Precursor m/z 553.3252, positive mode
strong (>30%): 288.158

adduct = [2M+Na]+
formula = C15H23NO3
precursor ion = C30H46N2NaO6+
fragments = 288.158 C15H23NNaO3+
instrument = Bruker timsTOF Pro 2
collision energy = stepped 20/40/60 eV
ccs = 241.4
